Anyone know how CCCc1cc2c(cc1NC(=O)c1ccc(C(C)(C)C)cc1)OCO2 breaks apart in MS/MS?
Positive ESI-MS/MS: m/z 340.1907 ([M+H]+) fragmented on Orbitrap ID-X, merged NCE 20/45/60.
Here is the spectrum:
Mz 161.096 Int 100 C11H13O+; Mz 340.191 Int 96 C21H26NO3+; Mz 146.072 Int 11 C10H10O+; Mz 105.069 Int 8 C8H9+
Mz 163.075 Int 6 C10H11O2+; Mz 180.102 Int 6 C10H14NO2+; Mz 91.054 Int 4 C7H7+; Mz 133.101 Int 4 C10H13+
Mz 83.049 Int 4; Mz 118.077 Int 3 C9H10+; Mz 298.145 Int 3 C18H20NO3+; Mz 178.086 Int 2 C10H12NO2+
